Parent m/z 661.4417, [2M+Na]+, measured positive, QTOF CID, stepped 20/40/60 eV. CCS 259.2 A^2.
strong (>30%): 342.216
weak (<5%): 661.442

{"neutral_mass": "319.2260", "formula": "C18H29N3O2"}
